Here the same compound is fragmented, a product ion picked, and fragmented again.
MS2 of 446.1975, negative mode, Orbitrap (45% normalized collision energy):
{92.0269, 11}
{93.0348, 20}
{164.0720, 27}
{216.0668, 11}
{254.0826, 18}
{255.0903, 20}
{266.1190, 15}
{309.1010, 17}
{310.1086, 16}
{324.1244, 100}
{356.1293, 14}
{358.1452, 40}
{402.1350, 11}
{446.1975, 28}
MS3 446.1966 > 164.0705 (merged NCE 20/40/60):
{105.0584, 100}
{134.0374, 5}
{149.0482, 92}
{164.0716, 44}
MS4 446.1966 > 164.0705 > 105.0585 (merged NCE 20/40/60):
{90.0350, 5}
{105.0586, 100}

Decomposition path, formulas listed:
C27H28NO5- -(C18H18O3)-> C9H10NO2- -(C2H3O2)-> C7H7N-
Question: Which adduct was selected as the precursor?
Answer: [M-H]-
Question: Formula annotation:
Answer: C27H29NO5
Question: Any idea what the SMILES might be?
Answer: CCOc1ccc(C2C(C(=O)OC)=C(C)NC3=C2C(=O)CC(c2ccc(OC)cc2)C3)cc1
